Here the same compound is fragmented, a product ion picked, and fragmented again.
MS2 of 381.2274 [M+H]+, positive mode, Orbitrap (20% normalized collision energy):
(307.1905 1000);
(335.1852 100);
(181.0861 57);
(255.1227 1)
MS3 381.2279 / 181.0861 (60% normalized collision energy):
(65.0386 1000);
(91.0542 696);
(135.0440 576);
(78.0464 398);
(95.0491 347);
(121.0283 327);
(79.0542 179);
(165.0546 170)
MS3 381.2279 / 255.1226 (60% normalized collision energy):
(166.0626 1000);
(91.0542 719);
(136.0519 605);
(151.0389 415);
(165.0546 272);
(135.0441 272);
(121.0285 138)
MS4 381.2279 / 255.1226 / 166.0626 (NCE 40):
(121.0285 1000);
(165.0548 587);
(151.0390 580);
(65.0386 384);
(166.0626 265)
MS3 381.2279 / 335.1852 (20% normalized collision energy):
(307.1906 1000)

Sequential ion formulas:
C21H33O6+, minus C11H20O3 gives C10H13O3+
C21H33O6+, minus C8H14O gives C13H19O5+, minus C4H9O2 gives C9H10O3+
C21H33O6+, minus C2H6O gives C19H27O5+
Question: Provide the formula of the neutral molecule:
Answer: C21H32O6
Question: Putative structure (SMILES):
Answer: CCCCCCCC(=O)c1cc(OC)c(OC)c(OC)c1CC(=O)OCC
Question: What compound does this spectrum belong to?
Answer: Ethyl 2-(2,3,4-trimethoxy-6-(1-octanoyl)phenyl)acetate
